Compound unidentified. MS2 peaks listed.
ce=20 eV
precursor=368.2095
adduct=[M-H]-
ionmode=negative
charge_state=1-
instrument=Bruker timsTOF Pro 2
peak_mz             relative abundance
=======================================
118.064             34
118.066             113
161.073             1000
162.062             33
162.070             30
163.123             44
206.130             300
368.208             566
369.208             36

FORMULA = C20H27N5O2
SMILES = CC(NC(=O)c1cc(C2CC2)nn1C(C)(C)C)c1ccc(NC(N)=O)cc1
NAME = 1-tert-butyl-N-{1-[4-(carbamoylamino)phenyl]ethyl}-3-cyclopropyl-1H-pyrazole-5-carboxamide
